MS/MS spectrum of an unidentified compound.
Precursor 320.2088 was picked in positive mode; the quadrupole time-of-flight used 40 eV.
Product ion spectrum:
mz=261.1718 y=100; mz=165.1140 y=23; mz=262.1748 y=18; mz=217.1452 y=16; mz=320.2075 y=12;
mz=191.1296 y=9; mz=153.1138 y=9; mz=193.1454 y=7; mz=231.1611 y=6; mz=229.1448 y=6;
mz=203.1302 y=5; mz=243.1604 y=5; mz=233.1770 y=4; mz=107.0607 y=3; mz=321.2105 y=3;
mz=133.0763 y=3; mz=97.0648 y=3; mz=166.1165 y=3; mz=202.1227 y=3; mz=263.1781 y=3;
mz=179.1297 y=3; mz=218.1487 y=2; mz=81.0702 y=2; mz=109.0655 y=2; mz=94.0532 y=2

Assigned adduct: [M+H]+. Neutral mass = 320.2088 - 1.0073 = 319.2015 Da.
Exam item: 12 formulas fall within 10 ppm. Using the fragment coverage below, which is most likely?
C16H25N5O2 +2.2 ppm, 89%
C14H30N3O3P -3.0 ppm, 86%
C15H30ClN3O2 -3.5 ppm, 83%
Fragment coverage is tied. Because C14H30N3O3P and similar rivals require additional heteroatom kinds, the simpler C16H25N5O2 is chosen (+2.2 ppm; RDBE 7).
My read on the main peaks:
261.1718 C14H21N4O+, loss of C2H5NO
231.1611 C13H19N4+, loss of C3H7NO2
229.1448 C13H17N4+, loss of C3H9NO2
217.1452 C12H17N4+, loss of C4H9NO2
203.1302 C11H15N4+, loss of C5H11NO2
193.1454 C10H17N4+, loss of C6H9NO2
191.1296 C10H15N4+, loss of C6H11NO2
165.1140 C8H13N4+, loss of C8H13NO2
153.1138 C7H13N4+, loss of C9H13NO2
Cleavage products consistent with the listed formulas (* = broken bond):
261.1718 *C12CCOCC1CN(c1nnc(CC)c(CC)n1)C2
153.1138 *N(*)c1nnc(CC)c(CC)n1
Assigned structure CCc1nnc(N2CC3COCCC3(C(=O)NC)C2)nc1CC; molecular formula C16H25N5O2.
